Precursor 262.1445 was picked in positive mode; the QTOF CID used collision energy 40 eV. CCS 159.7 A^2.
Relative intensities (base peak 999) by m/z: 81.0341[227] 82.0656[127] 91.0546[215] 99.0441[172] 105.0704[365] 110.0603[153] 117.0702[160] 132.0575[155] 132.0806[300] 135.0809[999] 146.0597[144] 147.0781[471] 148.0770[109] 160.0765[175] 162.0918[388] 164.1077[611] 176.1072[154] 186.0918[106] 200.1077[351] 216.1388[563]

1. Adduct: [M+H]+
2. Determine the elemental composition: C15H19NO3
3. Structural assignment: COc1cccc2c1CCN(C(C(=O)O)C1CC1)C2
